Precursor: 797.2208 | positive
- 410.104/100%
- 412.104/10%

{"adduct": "[2M+Na]+", "formula": "C20H19ClFN3O2", "instrument": "Bruker timsTOF Pro 2", "collision_energy": "40 eV", "ccs": "273.6"}
